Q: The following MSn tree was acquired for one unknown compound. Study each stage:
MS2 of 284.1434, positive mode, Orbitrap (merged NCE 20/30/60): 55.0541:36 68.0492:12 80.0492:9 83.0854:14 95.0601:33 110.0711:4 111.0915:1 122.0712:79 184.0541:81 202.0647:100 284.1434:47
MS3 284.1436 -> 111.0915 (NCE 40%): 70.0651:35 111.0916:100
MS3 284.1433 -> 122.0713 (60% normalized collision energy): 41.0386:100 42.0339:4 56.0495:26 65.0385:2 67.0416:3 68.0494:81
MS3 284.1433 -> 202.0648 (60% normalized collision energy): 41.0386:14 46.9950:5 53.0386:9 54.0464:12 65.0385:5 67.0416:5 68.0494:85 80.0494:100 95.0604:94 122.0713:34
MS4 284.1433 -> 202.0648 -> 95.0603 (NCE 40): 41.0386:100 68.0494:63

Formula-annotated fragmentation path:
C13H22N3O2S+ -(C7H14O2S)-> C6H8N3+
C13H22N3O2S+ -(C6H10)-> C7H12N3O2S+
1. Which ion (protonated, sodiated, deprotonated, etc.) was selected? [M+H]+
2. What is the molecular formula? C13H21N3O2S
3. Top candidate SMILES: O=S(=O)(CCn1cc(C2CC2)nn1)C1CCCCC1
